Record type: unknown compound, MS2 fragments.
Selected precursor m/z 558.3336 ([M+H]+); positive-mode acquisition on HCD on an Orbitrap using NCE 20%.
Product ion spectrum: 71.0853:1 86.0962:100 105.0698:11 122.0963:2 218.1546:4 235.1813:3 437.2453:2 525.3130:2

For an [M+H]+ ion, the uncharged species has mass 558.3336 - 1.0073 = 557.3263 Da.
Even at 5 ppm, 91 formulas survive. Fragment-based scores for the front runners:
C28H49Cl2N5O2 0.0 ppm, 100%
C31H44FN3O5 -0.3 ppm, 100%
C34H43N3O4 +1.7 ppm, 100%
Fragment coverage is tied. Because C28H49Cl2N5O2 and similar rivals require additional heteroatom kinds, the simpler C34H43N3O4 is chosen (+1.7 ppm; RDBE 15).
Main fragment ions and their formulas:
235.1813 C14H23N2O+, loss of C20H21NO3
218.1546 C14H20NO+, loss of C20H24N2O3
105.0698 C8H9+, loss of C26H35N3O4
86.0962 C5H12N+, loss of C29H32N2O4
Based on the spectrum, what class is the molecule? Carboxylic acids and derivatives / Amino acids, peptides, and analogues
Structure: Cc1cc(CCCC(CC(=O)NO)C(=O)NC(C(=O)NC(C)c2ccccc2)C(C)(C)C)ccc1-c1ccccc1 (C34H43N3O4).
Stereochemistry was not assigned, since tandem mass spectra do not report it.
